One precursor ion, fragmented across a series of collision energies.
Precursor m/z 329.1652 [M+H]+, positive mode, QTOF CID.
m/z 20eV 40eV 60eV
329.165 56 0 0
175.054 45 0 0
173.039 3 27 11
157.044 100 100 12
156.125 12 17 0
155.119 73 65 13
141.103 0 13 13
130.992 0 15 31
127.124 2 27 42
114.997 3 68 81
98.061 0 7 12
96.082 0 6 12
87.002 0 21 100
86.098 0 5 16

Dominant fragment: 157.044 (C6H9N2OS+) at low energy, 87.002 (C2H3N2S+) at high energy.
Question: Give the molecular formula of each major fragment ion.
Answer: 157.044 C6H9N2OS+, 155.119 C8H15N2O+, 141.103 C7H13N2O+, 130.992 C3H3N2O2S+, 127.124 C7H15N2+, 114.997 C3H3N2OS+, 98.061 C5H8NO+, 96.082 C6H10N+
Question: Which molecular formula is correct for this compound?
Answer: C14H24N4O3S
Question: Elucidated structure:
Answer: CC1C(C)N(S(=O)(=O)c2cn(C(C)C)cn2)C(C)C(=O)N1C
